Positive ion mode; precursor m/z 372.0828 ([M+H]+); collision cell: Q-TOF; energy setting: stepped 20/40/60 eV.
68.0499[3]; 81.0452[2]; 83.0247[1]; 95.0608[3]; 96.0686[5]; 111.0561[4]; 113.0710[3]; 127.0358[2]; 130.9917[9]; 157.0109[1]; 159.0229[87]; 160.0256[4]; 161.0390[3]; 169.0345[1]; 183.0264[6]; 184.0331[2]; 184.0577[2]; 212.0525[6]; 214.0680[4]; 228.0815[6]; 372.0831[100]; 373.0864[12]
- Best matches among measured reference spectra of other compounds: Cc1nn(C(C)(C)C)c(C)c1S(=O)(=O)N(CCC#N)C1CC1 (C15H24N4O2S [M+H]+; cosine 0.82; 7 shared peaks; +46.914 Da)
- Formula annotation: C15H15F2N3O4S
- What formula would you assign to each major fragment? 214.0680 C10H10F2NO2+, 96.0686 C5H8N2+
- Precursor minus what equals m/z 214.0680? C5H6N2O2S
- What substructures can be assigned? sulfonamide, benzene ring, pyrrolidine, pyrazole, aryl fluoride
- Elucidated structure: O=S(=O)(c1cnn(CC)c1)N1CC2Oc3c(F)ccc(F)c3OC2C1
